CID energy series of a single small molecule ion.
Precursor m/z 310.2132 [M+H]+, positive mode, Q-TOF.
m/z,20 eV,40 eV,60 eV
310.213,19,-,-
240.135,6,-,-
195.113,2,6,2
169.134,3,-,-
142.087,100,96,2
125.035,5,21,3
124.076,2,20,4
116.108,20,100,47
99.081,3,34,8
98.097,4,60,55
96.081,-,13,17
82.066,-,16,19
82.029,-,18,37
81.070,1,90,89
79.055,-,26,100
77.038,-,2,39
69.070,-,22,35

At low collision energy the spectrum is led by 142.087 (C7H12NO2+); at high energy, 79.055 (C6H7+) takes over.
Provide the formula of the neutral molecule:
C16H27N3O3
Structure, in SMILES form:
CCC(CC)c1cc(CNC(=O)N2CCC(CO)CC2)on1
